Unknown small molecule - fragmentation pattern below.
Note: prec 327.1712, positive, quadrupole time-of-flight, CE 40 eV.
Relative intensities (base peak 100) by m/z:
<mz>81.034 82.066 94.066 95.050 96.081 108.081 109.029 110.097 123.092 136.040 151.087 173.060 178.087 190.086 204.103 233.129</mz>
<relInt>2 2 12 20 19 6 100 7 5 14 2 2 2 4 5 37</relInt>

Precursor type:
[M+H]+
What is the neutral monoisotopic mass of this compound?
326.1630
What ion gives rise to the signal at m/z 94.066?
C6H8N+
What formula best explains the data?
C19H22N2O3
Annotated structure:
O=C(c1occc1COc1ccccc1)N1CCC2(CCNC2)C1
Title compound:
2-[3-(phenoxymethyl)furan-2-carbonyl]-2,7-diazaspiro[4.4]nonane
